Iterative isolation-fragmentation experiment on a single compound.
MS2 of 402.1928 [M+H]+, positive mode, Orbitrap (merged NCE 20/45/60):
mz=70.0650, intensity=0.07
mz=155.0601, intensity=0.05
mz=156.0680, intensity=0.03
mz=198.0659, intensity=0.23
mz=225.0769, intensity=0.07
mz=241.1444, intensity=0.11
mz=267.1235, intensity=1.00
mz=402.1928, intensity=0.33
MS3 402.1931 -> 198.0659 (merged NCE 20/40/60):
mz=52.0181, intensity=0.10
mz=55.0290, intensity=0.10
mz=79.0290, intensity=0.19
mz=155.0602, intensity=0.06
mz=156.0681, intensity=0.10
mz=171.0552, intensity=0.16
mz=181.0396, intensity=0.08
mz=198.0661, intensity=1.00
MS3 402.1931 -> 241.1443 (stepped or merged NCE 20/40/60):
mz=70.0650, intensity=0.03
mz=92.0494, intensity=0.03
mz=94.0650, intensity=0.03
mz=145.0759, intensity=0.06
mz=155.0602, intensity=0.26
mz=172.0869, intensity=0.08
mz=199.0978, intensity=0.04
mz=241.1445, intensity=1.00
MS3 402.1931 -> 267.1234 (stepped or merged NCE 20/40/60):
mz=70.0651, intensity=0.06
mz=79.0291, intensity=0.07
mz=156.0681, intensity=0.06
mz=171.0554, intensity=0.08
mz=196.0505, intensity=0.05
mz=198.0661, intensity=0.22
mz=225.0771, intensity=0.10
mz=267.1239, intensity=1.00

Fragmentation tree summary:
C23H24N5O2+ -(C12H16N2O)-> C11H8N3O+
C23H24N5O2+ -(C9H7NO2)-> C14H17N4+
C23H24N5O2+ -(C8H9NO)-> C15H15N4O+
formula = C23H23N5O2
smiles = CC(=O)c1cccc(NC(=O)Nc2cccc(-c3ccc(N4CCCC4)nn3)c2)c1
name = 3-(3-ACETYLPHENYL)-1-{3-[6-(PYRROLIDIN-1-YL)PYRIDAZIN-3-YL]PHENYL}UREA
